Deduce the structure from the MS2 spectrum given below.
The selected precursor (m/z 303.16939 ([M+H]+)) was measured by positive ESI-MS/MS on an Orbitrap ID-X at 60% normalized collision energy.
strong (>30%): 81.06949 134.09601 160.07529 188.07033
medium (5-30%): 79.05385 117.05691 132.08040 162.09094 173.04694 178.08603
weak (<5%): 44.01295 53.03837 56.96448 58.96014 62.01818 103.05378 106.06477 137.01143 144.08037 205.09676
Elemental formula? C17H22N2O3
Structure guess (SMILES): CC1(C)C(=O)Nc2ccc(C(=O)NC3CCC(O)CC3)cc21
